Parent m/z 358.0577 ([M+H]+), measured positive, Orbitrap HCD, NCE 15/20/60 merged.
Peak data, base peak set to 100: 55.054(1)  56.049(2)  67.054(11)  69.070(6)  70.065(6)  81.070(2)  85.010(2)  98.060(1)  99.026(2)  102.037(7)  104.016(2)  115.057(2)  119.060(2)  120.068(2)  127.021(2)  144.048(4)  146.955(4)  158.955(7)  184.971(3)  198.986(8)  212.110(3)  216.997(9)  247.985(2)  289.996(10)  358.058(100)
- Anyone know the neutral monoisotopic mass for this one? 357.0510
- Annotated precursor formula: C14H21BrN3OS+
- Assign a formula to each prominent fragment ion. 289.996 C9H13BrN3OS+, 198.986 C7H8BrN2+, 158.955 C4H4BrN2+, 102.037 C4H8NS+, 67.054 C5H7+
- formula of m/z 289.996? C9H13BrN3OS+
- what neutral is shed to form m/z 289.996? C5H8
- Assigned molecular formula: C14H20BrN3OS
- DBE: 6
- Predicted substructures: amide; thioether; pyrazole; aryl bromide
- Suggested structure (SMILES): O=C(CSC1CCCC1)N1CC(Cn2cc(Br)cn2)C1
